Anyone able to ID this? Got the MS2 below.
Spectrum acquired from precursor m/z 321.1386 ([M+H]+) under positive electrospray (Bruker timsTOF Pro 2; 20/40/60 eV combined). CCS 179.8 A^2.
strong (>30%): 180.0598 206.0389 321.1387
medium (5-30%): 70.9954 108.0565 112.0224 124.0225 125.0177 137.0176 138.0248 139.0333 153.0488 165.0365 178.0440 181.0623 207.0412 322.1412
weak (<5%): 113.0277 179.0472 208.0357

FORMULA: C15H20N4O2S
SMILES: Cc1nc(-c2cnn(C)c2)sc1C(=O)NCCC1CCCO1
NAME: 4-methyl-2-(1-methyl-1H-pyrazol-4-yl)-N-[2-(oxolan-2-yl)ethyl]-1,3-thiazole-5-carboxamide
